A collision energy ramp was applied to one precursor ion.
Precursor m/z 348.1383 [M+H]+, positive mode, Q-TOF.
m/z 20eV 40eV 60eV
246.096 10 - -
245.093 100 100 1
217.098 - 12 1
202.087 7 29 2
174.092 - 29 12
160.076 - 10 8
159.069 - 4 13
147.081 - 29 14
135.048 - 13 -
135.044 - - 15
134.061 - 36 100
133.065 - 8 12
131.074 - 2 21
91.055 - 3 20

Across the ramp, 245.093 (C13H13N2O3+) is the base peak at the low end and 134.061 (C8H8NO+) at the high end.
Formula: C17H21N3O3S
Smiles: C1CN(C(=O)NCCc2coc(-c3ccc(OC)cc3)n2)CCS1
Name: N-{2-[2-(4-methoxyphenyl)-1,3-oxazol-4-yl]ethyl}thiomorpholine-4-carboxamide
